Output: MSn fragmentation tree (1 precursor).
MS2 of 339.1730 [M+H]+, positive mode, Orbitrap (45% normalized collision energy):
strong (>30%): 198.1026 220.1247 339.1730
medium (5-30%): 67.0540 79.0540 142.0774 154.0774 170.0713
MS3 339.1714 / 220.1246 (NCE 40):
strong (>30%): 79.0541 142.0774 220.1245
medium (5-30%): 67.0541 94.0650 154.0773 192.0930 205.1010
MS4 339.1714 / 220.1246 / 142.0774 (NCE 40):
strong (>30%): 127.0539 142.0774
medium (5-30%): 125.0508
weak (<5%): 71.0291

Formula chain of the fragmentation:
C18H20FN6+, minus C6H5N3 gives C12H15FN3+, minus C6H6 gives C6H9FN3+
{"formula": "C18H19FN6", "smiles": "CCc1ncnc(N2CCC3CN(c4ccc(C#N)cn4)CC32)c1F"}
